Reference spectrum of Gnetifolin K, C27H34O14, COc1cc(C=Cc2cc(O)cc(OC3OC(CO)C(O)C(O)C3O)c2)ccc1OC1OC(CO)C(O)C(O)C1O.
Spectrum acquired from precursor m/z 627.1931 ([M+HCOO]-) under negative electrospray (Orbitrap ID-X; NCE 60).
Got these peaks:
abundant [>30%] at m/z 241.050 242.058 257.081.
less abundant [5-30%] at m/z 197.060 224.047 255.065.
low abundance [<5%] at m/z 180.057 256.073.
